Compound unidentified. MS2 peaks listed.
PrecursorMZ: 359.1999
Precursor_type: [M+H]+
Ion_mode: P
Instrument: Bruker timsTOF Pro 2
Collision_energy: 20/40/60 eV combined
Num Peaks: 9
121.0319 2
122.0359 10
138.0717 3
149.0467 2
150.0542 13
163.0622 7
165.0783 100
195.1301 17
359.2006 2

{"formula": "C18H23FN6O", "smiles": "CC1CN(C(=O)Nc2cnc(N(C)C)nc2)CCN1c1ccccc1F"}
